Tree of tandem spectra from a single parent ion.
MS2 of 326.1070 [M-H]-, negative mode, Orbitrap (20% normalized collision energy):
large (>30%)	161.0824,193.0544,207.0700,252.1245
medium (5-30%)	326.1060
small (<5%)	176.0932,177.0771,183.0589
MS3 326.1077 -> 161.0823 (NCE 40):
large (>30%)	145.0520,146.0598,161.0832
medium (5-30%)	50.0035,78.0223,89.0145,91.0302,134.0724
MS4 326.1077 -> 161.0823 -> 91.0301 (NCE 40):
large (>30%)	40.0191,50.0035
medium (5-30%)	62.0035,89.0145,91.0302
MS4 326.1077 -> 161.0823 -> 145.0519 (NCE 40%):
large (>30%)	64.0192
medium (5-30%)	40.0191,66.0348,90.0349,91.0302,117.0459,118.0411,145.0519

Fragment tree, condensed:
C16H16N5OS- -(C8H7NOS)-> C8H9N4- -(CH4)-> C7H5N4-
Formula	C16H17N5OS
Smiles	CC(C)c1nnc2ccc(SCC(=O)Nc3ccccc3)nn12
